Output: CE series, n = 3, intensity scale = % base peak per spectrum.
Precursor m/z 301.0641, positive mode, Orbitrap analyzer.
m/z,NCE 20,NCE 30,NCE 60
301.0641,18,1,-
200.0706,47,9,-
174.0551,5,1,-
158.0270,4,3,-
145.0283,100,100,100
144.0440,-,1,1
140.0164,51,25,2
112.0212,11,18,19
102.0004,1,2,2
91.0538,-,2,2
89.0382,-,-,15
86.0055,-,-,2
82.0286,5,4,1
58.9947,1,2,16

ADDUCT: [M+H]+
FRAGMENTS: 200.0706 C12H10NO2+, 145.0283 C9H5O2+, 140.0164 C6H6NOS+, 112.0212 C5H6NS+, 89.0382 C7H5+
FORMULA: C15H12N2O3S
SMILES: c1c(C(=O)N2CC(Oc3nccs3)C2)oc2ccccc12
